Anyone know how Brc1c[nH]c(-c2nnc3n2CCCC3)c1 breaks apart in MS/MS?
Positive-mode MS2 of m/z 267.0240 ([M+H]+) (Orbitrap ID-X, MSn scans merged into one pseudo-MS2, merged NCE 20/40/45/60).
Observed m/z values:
m/z,интенсивность
53.0386,27
54.0338,49
81.0447,34
92.0368,74
93.0447,168
95.0603,51
96.0443,35
97.0760,142
147.0665,65
148.0742,48
160.0742,67
161.0821,38
173.0822,78
187.0978,746
188.1056,514
267.0238,999
